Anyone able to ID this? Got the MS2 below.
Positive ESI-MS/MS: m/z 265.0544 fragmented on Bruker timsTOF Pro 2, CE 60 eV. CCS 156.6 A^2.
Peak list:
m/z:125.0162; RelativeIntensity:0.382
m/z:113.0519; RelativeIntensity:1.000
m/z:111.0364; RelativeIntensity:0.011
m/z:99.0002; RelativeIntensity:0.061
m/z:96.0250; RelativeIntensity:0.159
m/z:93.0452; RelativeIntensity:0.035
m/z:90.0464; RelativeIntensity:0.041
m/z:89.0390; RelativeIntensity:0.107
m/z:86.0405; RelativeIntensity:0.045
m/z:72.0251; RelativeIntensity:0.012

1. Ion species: [M+H]+
2. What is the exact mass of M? 264.0466
3. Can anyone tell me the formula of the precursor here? C13H11ClFN2O+
4. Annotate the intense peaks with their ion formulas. 113.0519 C5H6FN2+, 96.0250 C5H3FN+, 93.0452 C5H5N2+, 90.0464 C7H6+, 89.0390 C7H5+
5. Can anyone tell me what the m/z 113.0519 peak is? C5H6FN2+
6. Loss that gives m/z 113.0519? C8H5ClO
7. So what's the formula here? C13H10ClFN2O
8. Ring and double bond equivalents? 9
9. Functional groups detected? amide; benzene ring; pyridine; aryl fluoride; aryl chloride
10. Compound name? 2-(2-chlorophenyl)-N-(3-fluoropyridin-4-yl)acetamide
11. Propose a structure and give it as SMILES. O=C(Cc1ccccc1Cl)Nc1ccncc1F
